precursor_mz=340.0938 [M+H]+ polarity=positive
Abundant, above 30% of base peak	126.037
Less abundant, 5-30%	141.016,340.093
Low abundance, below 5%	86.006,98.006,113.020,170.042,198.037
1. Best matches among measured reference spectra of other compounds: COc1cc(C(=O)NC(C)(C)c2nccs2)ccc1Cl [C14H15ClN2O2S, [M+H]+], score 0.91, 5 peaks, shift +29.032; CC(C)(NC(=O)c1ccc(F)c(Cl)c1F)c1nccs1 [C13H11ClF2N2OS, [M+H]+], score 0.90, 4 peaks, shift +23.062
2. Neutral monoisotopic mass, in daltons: 339.0853
3. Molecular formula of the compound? C15H15F2N3O2S
4. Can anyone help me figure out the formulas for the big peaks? 198.037 C9H6F2NO2+, 141.016 C7H3F2O+, 126.037 C6H8NS+, 86.006 C3H4NS+
5. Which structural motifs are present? amide; benzene ring; thiazole; aryl fluoride
6. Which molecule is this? 2-[(3,4-difluorophenyl)formamido]-N-[2-(1,3-thiazol-2-yl)propan-2-yl]acetamide
7. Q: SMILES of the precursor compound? CC(C)(NC(=O)CNC(=O)c1ccc(F)c(F)c1)c1nccs1
8. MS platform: Bruker timsTOF Pro 2
9. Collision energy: 20/40/60 eV combined
